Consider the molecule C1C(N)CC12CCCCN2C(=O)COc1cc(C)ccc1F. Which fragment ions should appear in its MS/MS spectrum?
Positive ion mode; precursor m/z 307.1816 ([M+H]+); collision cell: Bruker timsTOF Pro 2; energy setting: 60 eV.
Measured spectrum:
strong (>30%): 77.039 79.055 82.066 91.055 96.082 109.045 124.113
medium (5-30%): 83.029
Collision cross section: 176.1
